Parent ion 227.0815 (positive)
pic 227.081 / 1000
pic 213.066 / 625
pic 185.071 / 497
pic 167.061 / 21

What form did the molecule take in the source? [M+H]+. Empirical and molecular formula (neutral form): C13H10N2O2. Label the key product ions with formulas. 213.066 C12H9N2O2+; 185.071 C11H9N2O+. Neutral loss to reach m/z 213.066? CH2. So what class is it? Alkaloids and derivatives / Harmala alkaloids. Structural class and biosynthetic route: Alkaloids / Tryptophan alkaloids. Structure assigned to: Methyl 9H-pyrido(3,4-b)indole-1-carboxylate. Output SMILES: COC(=O)c1nccc2c1[nH]c1ccccc12. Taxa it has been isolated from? Picrasma quassioides, Eurycoma longifolia, among others. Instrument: Orbitrap ID-X. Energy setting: 20% (normalized).
